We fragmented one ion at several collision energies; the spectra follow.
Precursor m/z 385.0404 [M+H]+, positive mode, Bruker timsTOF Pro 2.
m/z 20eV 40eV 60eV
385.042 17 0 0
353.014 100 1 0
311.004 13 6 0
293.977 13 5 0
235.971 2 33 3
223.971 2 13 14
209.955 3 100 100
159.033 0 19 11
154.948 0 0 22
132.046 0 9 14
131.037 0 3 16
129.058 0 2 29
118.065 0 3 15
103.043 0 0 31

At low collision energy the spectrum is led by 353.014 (C14H14BrN2O4+); at high energy, 209.955 (C8H5BrNO+) takes over.
Candidate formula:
C15H17BrN2O5
Structure, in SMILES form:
COC(=O)c1ccc(Br)cc1NC(=O)COC1CN(C(C)=O)C1
Which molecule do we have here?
methyl 2-{2-[(1-acetylazetidin-3-yl)oxy]acetamido}-4-bromobenzoate
